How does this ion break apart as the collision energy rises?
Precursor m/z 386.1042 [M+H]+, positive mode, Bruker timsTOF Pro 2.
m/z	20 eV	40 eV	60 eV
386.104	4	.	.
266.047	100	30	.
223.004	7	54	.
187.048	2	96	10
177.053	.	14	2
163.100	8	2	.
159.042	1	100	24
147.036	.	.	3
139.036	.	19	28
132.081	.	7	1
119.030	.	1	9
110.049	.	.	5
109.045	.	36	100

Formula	C18H18F3NO3S
Smiles	O=S(=O)(c1ccc(CC(F)(F)F)cc1)N1CCOCC1c1ccccc1
